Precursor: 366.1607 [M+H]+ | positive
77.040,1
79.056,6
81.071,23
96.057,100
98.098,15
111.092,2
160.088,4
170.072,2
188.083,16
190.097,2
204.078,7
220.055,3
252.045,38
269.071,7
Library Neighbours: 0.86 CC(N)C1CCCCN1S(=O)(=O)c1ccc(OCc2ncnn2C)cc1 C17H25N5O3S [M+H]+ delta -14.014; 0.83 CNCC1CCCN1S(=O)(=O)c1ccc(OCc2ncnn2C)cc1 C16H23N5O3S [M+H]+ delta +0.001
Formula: C16H23N5O3S
Fragments: 252.045 C10H10N3O3S+; 96.057 C4H6N3+; 81.071 C6H9+
Smiles: Cn1ncnc1COc1ccc(S(=O)(=O)NC2CCCC2CN)cc1
Instrument: Bruker timsTOF Pro 2
Collision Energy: 40 eV
Ccs: 187.7
